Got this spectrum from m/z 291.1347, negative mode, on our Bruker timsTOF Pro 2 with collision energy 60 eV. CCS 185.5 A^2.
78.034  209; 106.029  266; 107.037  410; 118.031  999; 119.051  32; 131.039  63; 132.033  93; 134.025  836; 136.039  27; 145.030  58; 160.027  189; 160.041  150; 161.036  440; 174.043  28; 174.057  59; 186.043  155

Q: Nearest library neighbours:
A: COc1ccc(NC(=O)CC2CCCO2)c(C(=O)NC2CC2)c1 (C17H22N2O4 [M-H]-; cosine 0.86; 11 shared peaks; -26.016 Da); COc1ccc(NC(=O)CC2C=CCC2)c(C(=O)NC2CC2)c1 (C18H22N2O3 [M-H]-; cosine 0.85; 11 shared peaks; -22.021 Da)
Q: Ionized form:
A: [M-H]-
Q: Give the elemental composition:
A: C15H20N2O4
Q: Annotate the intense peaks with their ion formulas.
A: 186.043 C10H6N2O2-; 161.036 C8H5N2O2-; 118.031 C7H4NO-
Q: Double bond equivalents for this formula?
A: 7
Q: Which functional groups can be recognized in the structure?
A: amide; methoxy; benzene ring
Q: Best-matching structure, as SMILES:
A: COCCC(=O)Nc1ccc(OC)cc1C(=O)NC1CC1
